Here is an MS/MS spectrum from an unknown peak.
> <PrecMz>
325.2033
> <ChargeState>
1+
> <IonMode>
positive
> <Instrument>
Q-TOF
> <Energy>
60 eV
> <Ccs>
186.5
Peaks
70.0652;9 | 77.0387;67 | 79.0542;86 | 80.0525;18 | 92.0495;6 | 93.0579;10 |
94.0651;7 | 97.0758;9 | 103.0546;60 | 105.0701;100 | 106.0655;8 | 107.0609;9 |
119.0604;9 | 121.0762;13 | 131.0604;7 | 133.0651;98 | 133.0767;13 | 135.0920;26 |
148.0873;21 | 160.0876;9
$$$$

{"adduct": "[M+H]+", "formula": "C19H24N4O", "smiles": "CCc1ccc(C(=O)Nc2ccc(N3CCN(C)CC3)cn2)cc1"}
